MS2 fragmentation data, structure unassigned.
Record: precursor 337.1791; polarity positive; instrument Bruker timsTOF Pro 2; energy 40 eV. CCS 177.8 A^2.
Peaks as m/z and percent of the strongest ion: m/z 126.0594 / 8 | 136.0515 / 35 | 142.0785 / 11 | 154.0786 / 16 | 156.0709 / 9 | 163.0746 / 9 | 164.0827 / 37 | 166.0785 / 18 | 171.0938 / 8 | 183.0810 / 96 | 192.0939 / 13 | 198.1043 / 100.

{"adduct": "[M+H]+", "formula": "C15H21FN6O2", "smiles": "CCc1ncnc(N2CC(OC)CC2c2n[nH]c(=O)n2CC)c1F"}
